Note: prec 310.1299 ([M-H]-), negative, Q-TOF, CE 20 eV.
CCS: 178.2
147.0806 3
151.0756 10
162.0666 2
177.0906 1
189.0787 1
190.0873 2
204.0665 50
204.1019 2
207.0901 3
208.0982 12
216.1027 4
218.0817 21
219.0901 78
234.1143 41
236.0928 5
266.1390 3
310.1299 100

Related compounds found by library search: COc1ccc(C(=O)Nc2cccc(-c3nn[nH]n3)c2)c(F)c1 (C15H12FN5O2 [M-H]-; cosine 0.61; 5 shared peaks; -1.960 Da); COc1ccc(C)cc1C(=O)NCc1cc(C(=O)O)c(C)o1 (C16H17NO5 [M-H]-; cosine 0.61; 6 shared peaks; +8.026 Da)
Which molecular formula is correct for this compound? C15H21NO6
Give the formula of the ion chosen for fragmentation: C15H20NO6-
Tentative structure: COCCN(CC(=O)O)C(=O)c1cc(OC)c(C)c(OC)c1
Identity: 2-[1-(3,5-dimethoxy-4-methylphenyl)-N-(2-methoxyethyl)formamido]acetic acid
